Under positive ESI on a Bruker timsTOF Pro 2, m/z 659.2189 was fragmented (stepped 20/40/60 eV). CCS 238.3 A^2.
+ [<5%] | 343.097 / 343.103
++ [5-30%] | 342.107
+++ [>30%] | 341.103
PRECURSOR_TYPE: [2M+Na]+. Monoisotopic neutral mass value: 318.1150. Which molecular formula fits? C15H18N4O2S.
